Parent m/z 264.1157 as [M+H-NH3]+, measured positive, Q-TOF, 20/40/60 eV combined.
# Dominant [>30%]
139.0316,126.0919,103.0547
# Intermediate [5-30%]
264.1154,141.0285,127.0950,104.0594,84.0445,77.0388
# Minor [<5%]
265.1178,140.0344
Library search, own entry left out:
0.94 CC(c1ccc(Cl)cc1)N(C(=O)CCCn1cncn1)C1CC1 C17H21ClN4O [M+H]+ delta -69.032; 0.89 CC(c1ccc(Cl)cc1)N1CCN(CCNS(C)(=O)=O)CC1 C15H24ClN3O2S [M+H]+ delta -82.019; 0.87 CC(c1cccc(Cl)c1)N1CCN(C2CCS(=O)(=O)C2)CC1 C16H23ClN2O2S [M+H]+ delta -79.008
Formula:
C15H21ClN2O
Notable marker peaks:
77.0388 = phenyl
Annotation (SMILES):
CC(c1ccccc1Cl)N(C(=O)CCCN)C1CC1
